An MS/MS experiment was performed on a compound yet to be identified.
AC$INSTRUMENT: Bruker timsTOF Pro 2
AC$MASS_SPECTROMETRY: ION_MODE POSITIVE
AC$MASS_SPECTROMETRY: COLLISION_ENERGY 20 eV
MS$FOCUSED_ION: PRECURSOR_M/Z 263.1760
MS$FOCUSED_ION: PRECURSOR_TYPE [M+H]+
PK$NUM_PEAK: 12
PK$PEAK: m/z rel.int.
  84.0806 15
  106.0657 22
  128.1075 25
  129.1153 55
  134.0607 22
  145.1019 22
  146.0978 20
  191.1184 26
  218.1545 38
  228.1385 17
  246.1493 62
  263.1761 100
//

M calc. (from [M+H]+): 263.1760 - 1.0073 = 262.1687 Da
Formula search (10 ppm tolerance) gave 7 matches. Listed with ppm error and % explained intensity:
C12H23FN2O3 -2.1 ppm, 36%
C15H22N2O2 +2.3 ppm, 89%
C10H23ClN6 +5.5 ppm, 38%
C8H19FN8O +8.2 ppm, 70%
Formula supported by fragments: C15H22N2O2, +2.3 ppm, RDBE 6.
Interpretation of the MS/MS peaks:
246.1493 C15H20NO2+, loss of ammonia (H3N)
218.1545 C14H20NO+, loss of formamide (or NH3 + CO) (CH3NO)
191.1184 C11H15N2O+, loss of C4H8O
129.1153 C7H15NO+, loss of C8H8NO
128.1075 C7H14NO+, loss of C8H9NO
Substructure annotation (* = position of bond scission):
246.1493 *C(=O)C(c1ccccc1)N1CC(C)OC(C)(C)C1
218.1545 *C(c1ccccc1)N1CC(C)OC(C)(C)C1
191.1184 *C(C)CN(*)C(C(N)=O)c1ccccc1
129.1153 *N1CC(C)OC(C)(C)C1
Note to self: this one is c1(C(C(N)=O)N2CC(C)OC(C)(C)C2)ccccc1, C15H22N2O2.
